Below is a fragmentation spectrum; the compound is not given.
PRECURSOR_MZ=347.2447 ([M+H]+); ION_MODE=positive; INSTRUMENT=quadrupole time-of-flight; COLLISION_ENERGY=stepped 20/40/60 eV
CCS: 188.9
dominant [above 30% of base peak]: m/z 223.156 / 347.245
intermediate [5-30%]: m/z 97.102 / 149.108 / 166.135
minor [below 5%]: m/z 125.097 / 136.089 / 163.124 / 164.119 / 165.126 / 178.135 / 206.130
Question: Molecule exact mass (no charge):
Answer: 346.2369
Question: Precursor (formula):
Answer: C19H31N4O2+
Question: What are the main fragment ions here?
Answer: 223.156 C11H19N4O+; 206.130 C11H16N3O+; 166.135 C9H16N3+; 149.108 C9H13N2+; 97.102 C7H13+
Question: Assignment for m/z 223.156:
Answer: C11H19N4O+
Question: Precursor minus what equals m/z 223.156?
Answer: C8H12O
Question: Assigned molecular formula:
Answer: C19H30N4O2
Question: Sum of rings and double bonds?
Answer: 7
Question: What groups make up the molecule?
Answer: amide, pyridine
Question: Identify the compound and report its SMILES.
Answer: c1(CNC(=O)CNC(=O)CC2CCCCC2)ccnc(N(C)CC)c1
